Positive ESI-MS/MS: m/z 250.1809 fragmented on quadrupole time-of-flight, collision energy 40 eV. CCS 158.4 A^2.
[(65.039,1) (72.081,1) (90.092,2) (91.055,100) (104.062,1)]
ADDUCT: [M+H]+
CANDIDATE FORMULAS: C8H23N7S (+0.2 ppm), C12H24FNO3 (-1.6 ppm), C15H23NO2 (+3.0 ppm), C8H20FN7O (+9.2 ppm); 5 CHNOPSFCl formulas within 10 ppm
FORMULA: C15H23NO2
SMILES: CCCC(C(=O)N(CC)CCO)c1ccccc1
